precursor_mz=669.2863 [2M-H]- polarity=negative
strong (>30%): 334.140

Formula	C16H21N3O5
Instrument	Bruker timsTOF Pro 2
Collision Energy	20 eV
Ccs	244.6
